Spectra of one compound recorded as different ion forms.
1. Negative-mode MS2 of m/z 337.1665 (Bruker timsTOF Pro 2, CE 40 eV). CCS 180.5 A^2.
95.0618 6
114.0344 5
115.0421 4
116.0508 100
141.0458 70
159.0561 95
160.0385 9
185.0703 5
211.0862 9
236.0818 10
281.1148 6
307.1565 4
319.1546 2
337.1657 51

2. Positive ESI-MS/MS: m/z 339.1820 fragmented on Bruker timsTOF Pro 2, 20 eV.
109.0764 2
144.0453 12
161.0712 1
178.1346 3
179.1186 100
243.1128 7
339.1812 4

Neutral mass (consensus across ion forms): 338.1738 from 337.1665 as [M-H]-; 338.1747 from 339.1820 as [M+H]+
FORMULA: C19H22N4O2
FRAGMENTS: from the [M+H]+ precursor, 243.1128 C14H15N2O2+, 179.1186 C10H15N2O+, 144.0453 C9H6NO+
SMILES: CCn1cc(C2OCCCC2NC(=O)c2cccc3cc[nH]c23)cn1
NAME: N-[(2R,3S)-2-(1-ethyl-1H-pyrazol-4-yl)oxan-3-yl]-1H-indole-7-carboxamide
